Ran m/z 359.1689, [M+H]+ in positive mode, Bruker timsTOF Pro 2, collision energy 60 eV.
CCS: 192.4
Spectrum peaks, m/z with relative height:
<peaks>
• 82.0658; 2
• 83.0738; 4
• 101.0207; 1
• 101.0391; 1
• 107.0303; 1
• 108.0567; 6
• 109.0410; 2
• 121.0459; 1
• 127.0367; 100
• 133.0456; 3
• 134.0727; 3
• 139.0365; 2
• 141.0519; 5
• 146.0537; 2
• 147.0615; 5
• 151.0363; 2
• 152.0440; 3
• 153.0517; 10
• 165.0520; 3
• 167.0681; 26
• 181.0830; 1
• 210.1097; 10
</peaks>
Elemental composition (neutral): C19H20F2N4O. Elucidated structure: Cn1cc(-c2cc(CN3CCCC(c4cc(F)ccc4F)C3)on2)cn1.
